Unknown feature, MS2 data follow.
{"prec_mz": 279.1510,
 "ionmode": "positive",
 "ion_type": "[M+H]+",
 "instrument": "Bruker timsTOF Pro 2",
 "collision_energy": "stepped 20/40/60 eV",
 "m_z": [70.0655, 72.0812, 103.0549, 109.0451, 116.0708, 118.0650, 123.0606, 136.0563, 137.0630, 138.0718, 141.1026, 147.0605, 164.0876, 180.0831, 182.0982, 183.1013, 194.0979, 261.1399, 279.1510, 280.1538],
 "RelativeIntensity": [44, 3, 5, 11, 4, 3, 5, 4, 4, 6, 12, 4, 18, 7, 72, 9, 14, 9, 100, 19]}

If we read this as [M+H]+, the neutral should be 279.1510 - 1.0073 = 278.1437 Da.
Against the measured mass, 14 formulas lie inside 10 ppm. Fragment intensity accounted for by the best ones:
C15H19FN2O2 +2.4 ppm, 89%
C8H16F2N8O +7.9 ppm, 82%
C10H22N4O3S +8.9 ppm, 78%
Fragment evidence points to C15H19FN2O2; deviation +2.4 ppm, 7 rings plus double bonds.
Interpretation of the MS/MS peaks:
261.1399 C15H18FN2O+, loss of water (H2O)
194.0979 C11H13FNO+, loss of C4H7NO
182.0982 C10H13FNO+, loss of C5H7NO
164.0876 C10H11FN+, loss of C5H9NO2
141.1026 C7H13N2O+, loss of C8H7FO
109.0451 C7H6F+, loss of C8H14N2O2; fluorobenzyl
70.0655 C4H8N+, loss of C11H12FNO2
Explained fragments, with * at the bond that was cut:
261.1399 *CCN(CC(*)c1ccccc1F)C(=O)CNC1CC1
182.0982 *N1CCOC(c2ccccc2F)C1
109.0451 *C(*)c1ccccc1F
70.0655 *CNC1CC1
Result: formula C15H19FN2O2, SMILES c1ccc(F)c(C2CN(C(=O)CNC3CC3)CCO2)c1
